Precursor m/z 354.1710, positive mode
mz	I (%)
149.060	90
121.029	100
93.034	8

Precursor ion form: [M+H]+. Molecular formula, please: C21H23NO4. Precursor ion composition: C21H24NO4+. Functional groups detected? carboxylic acid; amide; benzene ring; piperidine. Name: 1-(4-ethoxybenzoyl)-4-phenylpiperidine-4-carboxylic acid. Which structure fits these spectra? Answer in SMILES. CCOc1ccc(C(=O)N2CCC(C(=O)O)(c3ccccc3)CC2)cc1. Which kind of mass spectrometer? Bruker timsTOF Pro 2. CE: 40 eV. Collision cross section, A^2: 190.5.
